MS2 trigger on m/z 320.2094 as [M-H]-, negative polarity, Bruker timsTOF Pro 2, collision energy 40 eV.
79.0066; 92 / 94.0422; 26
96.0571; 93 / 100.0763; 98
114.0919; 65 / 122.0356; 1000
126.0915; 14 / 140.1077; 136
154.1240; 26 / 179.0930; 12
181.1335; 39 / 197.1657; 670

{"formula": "C16H27N5O2", "smiles": "CC1CN(C(=O)C(C)(C)C)CC(C)N1C(=O)Cc1cnnn1C", "name": "1-{3,5-dimethyl-4-[2-(1-methyl-1H-1,2,3-triazol-5-yl)acetyl]piperazin-1-yl}-2,2-dimethylpropan-1-one"}
